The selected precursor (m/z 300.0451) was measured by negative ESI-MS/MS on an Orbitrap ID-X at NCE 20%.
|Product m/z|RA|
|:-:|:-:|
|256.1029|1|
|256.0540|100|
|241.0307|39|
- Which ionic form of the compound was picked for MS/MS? [M-H]-
- Neutral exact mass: 301.0521
- Best-fit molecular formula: C14H11N3O3S
- Inferred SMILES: COc1ccc2nc(Sc3ncccc3C(=O)O)[nH]c2c1
